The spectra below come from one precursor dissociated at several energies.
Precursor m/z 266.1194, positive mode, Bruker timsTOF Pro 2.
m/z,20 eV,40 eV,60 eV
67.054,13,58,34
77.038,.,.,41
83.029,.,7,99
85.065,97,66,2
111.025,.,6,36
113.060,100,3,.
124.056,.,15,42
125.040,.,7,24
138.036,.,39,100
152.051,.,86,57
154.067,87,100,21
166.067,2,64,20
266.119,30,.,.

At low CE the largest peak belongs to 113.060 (C6H9O2+); by high CE, 138.036 (C7H5FNO+) is largest.
ADDUCT: [M+H]+
FRAGMENTS: 166.067 C9H9FNO+; 154.067 C8H9FNO+; 152.051 C8H7FNO+; 138.036 C7H5FNO+; 125.040 C7H6FO+; 124.056 C7H7FN+; 113.060 C6H9O2+; 111.025 C6H4FO+
FORMULA: C14H16FNO3
SMILES: O=C(C1CCCOC1)N1CCOc2cccc(F)c21
